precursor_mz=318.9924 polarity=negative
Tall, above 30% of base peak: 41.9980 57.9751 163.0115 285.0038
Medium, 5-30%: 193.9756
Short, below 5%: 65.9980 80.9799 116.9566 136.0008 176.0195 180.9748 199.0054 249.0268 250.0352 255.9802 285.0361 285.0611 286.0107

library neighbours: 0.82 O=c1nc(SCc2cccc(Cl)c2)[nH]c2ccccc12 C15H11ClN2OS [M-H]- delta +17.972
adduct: [M-H]-
formula: C12H8ClF3N2OS
rdbe: 8
smiles: O=c1cc(C(F)(F)F)[nH]c(SCc2ccc(Cl)cc2)n1
instrument: Orbitrap ID-X
collision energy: NCE 60%
